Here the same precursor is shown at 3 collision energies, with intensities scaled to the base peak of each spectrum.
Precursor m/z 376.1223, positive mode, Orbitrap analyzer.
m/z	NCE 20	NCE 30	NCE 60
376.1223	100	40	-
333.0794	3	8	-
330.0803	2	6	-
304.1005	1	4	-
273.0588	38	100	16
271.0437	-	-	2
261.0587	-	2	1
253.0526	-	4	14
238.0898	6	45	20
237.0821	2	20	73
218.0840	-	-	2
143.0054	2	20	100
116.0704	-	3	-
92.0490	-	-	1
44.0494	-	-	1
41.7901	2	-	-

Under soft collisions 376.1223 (C19H20ClFN3O2+) leads; under hard collisions 143.0054 (C7H5ClF+) leads.
Q: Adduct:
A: [M+H]+
Q: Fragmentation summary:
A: 273.0588 C15H11ClFN2+; 253.0526 C15H10ClN2+; 238.0898 C15H11FN2+; 237.0821 C15H10FN2+; 143.0054 C7H5ClF+
Q: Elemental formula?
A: C19H19ClFN3O2
Q: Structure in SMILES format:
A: CCOC(=O)N(C)Cc1nc2ccccc2n1Cc1c(F)cccc1Cl
